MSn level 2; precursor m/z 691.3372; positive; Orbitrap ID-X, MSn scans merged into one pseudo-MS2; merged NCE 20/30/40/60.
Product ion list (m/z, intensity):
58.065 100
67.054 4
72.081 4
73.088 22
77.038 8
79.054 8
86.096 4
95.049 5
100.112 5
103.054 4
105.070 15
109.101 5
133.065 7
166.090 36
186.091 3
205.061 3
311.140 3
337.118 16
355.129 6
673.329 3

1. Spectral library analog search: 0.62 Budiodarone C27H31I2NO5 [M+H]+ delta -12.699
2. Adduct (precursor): [M+H]+
3. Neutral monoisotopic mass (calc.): 690.3299
4. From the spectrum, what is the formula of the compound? C34H50N4O9S
5. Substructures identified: lactone, lactam, sulfone, ketone, alcohol, tertiary amine, pyrrolidine
6. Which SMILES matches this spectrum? CCN(CC)CCS(=O)(=O)C1CCN2C(=O)c3coc(n3)CC(=O)CC(O)C=C(C)C=CCNC(=O)C=CC(C)C(C(C)C)OC(=O)C12
7. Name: Dalfopristin
